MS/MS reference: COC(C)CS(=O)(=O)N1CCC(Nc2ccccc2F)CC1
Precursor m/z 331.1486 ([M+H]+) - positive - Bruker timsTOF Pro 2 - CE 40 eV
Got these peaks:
mass|rel. int.|annotation
67.0423|51|C4H5N+
70.0656|87|C4H8N+
73.0653|157|C4H9O+
78.9853|353|CH3O2S+
80.0501|175|
82.0656|999|C5H8N+
84.0811|332|C5H10N+
96.0811|48|
105.0009|69|C3H5O2S+
110.0404|203|C6H5FN+
110.0966|92|
112.0561|123|C6H7FN+
124.0561|94|C7H7FN+
124.1124|248|
130.0323|70|C5H8NOS+
134.0275|240|C4H8NO2S+
137.0272|184|C4H9O3S+
146.0275|473|C5H8NO2S+
165.0843|75|
188.0741|72|C8H14NO2S+
